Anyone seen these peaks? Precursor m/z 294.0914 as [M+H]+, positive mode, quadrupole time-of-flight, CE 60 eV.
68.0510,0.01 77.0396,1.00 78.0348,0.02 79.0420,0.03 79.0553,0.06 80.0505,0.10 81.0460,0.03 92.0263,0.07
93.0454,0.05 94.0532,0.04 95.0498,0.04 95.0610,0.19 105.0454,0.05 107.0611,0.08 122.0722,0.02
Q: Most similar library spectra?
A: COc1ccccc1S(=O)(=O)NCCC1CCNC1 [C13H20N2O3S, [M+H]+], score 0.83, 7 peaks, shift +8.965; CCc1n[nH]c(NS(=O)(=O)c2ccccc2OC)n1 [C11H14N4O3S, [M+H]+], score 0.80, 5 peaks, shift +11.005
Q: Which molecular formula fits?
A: C13H15N3O3S
Q: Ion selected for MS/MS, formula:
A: C13H16N3O3S+
Q: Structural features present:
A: methoxy, sulfonamide, benzene ring, pyrazole
Q: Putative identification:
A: 3-[1-(2-methoxybenzenesulfonyl)azetidin-3-yl]-1H-pyrazole
Q: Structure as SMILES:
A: COc1ccccc1S(=O)(=O)N1CC(c2cc[nH]n2)C1
